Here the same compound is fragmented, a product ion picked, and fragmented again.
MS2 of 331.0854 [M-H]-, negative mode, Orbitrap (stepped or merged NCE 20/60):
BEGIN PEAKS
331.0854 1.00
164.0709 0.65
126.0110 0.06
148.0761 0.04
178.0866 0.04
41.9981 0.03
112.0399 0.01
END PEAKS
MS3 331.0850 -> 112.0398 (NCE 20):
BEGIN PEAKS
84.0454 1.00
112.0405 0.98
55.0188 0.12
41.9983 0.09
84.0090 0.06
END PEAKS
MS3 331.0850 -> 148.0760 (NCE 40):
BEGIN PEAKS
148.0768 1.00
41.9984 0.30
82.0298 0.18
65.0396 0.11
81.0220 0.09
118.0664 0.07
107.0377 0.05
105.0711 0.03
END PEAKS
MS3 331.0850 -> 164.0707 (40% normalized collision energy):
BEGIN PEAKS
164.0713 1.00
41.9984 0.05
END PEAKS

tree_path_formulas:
C17H16ClN2O3- -(C12H10ClNO)-> C5H6NO2-
C17H16ClN2O3- -(C8H6ClNO2)-> C9H10NO-
C17H16ClN2O3- -(C8H6ClNO)-> C9H10NO2-
Question: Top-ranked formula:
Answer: C17H17ClN2O3
Question: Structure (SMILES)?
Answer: O=C(CN1C(=O)C2C3CCC(C3)C2C1=O)Nc1cccc(Cl)c1
Question: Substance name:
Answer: N-(3-chlorophenyl)-2-(1,3-dioxooctahydro-2H-4,7-methanoisoindol-2-yl)acetamide
